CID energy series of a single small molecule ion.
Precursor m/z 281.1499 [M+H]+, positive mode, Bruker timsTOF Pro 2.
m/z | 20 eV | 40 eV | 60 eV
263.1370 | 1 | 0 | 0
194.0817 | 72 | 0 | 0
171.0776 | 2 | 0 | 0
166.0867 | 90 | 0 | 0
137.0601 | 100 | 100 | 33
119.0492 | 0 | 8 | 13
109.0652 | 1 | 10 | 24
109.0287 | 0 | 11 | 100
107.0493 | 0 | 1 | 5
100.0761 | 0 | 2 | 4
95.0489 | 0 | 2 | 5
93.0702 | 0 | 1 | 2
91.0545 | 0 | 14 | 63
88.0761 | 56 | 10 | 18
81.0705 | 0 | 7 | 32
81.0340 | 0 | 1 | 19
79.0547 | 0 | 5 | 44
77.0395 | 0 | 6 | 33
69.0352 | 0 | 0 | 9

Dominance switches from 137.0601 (C8H9O2+) to 109.0287 (C6H5O2+) across the collision energy range.
- Product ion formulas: 194.0817 C10H12NO3+; 166.0867 C9H12NO2+; 137.0601 C8H9O2+; 119.0492 C8H7O+; 109.0652 C7H9O+; 109.0287 C6H5O2+; 91.0545 C7H7+; 88.0761 C4H10NO+
- Which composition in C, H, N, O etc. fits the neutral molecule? C14H20N2O4
- What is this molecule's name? N-[2-(morpholin-4-yl)-2-oxoethyl]-3-(propan-2-yl)furan-2-carboxamide
- Identify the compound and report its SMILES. CC(C)c1ccoc1C(=O)NCC(=O)N1CCOCC1
